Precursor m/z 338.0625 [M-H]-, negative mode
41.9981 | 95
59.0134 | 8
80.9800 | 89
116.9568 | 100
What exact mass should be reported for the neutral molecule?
339.0696
Which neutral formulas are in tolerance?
C16H18ClNO3S (+0.5 ppm), C16H16Cl2FN3 (-2.2 ppm), C8H13F4N3O7 (+2.4 ppm), C12H11F2N7OS (-4.7 ppm); 45 CHNOPSFCl formulas within 5 ppm
Proposed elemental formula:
C16H18ClNO3S
Substructure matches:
amide; alcohol; benzene ring; thiophene; aryl chloride
Q: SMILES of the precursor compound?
Cc1ccc(C(CNC(=O)c2ccc(Cl)s2)OCCO)cc1
Instrument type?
Orbitrap ID-X
Energy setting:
60% (normalized)
